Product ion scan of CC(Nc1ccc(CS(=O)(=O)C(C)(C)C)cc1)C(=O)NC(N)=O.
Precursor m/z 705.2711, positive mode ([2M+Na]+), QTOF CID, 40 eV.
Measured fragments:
193.066	4
242.091	10
364.130	100
CCS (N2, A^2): 245.6
